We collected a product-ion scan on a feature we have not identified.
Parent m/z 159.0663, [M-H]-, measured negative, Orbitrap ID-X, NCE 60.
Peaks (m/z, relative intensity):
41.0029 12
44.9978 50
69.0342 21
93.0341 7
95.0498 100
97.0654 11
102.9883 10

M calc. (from [M-H]-): 159.0663 + 1.0073 = 160.0736 Da
Result: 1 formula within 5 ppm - C7H12O4, +0.1 ppm, RDBE 2.
Interpreting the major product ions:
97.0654 C6H9O-, loss of CH2O3
95.0498 C6H7O-, loss of CH4O3
69.0342 C4H5O-, loss of C3H6O3
44.9978 CHO2-, loss of C6H10O2
41.0029 C2HO-, loss of C5H10O3
What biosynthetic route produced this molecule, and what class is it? Fatty acids > Fatty Acids and Conjugates
Source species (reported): Caenorhabditis elegans
Pretty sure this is pimelic acid, C7H12O4, SMILES O=C(O)CCCCCC(=O)O.
